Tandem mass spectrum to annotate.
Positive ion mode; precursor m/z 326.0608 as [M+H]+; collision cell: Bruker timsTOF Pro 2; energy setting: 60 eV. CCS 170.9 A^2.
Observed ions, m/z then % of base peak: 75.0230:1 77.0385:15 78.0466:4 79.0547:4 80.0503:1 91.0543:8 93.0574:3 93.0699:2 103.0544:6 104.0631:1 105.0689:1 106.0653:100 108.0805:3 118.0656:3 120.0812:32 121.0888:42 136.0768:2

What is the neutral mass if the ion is [M+H]+? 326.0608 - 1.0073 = 325.0535 Da.
Taking C15H16ClNO3S from the 82 candidates at 10 ppm (-1.3 ppm error, RDBE 8).
Main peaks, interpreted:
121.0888 C8H11N+, loss of C7H6ClO3S
120.0812 C8H10N+, loss of C7H7ClO3S
106.0653 C7H8N+, loss of C8H9ClO3S
103.0544 C8H7+, loss of C7H10ClNO3S
91.0543 C7H7+, loss of C8H10ClNO3S
79.0547 C6H7+, loss of C9H10ClNO3S
77.0385 C6H5+, loss of C9H12ClNO3S; phenyl
Q: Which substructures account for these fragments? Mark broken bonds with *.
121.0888 *Nc1cccc(C)c1C
120.0812 *Nc1cccc(C)c1C
103.0544 *c1cccc(C)c1C
The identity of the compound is c1(OC)ccc(Cl)cc1S(=O)(=O)Nc1cccc(C)c1C, formula C15H16ClNO3S.
